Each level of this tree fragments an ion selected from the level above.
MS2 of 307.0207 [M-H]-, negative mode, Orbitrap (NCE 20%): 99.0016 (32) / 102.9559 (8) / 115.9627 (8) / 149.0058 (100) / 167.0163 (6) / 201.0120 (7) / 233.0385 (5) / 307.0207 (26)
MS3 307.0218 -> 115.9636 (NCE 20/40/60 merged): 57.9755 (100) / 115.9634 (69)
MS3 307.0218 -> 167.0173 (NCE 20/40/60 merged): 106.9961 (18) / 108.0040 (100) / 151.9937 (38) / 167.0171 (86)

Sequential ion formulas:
C13H11N2O3S2- -(C5H4N2OS)-> C8H7O2S-
FORMULA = C13H12N2O3S2
SMILES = COC(=O)c1ccccc1SCC(=O)Nc1nccs1
